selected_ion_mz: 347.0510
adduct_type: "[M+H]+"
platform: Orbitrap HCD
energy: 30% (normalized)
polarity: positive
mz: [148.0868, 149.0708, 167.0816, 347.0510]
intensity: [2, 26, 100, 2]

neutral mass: 346.0429
precursor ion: C15H16BrN4O+
fragments: 149.0708 C8H9N2O+
formula: C15H15BrN4O
rdbe: 10
groups: amide, benzene ring, pyrazole, aryl bromide
smiles: O=C(NN=Cc1ccc(Br)cc1)c1n[nH]c2c1CCCC2
name: N'-(4-bromobenzylidene)-4,5,6,7-tetrahydro-1H-indazole-3-carbohydrazide
